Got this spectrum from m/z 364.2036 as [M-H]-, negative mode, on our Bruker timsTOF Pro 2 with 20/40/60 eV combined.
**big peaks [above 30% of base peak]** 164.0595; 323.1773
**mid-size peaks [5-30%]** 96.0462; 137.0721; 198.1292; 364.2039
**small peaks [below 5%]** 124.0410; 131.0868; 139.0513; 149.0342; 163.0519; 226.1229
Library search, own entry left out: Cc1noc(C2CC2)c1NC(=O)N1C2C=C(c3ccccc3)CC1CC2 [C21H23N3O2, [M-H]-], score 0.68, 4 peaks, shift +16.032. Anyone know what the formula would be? C22H27N3O2. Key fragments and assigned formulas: 323.1773 C20H23N2O2-, 198.1292 C14H16N-, 164.0595 C8H8N2O2-, 137.0721 C7H9N2O-, 96.0462 C5H6NO-. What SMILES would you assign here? Cc1noc(C2CC2)c1NC(=O)N1CCCC1C1CCCc2ccccc21. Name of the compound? N-(5-cyclopropyl-3-methyl-1,2-oxazol-4-yl)-2-(1,2,3,4-tetrahydronaphthalen-1-yl)pyrrolidine-1-carboxamide.
